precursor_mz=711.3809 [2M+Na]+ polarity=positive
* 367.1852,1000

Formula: C17H24N6O2
Instrument: Bruker timsTOF Pro 2
Collision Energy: 20 eV
Ccs: 267.3
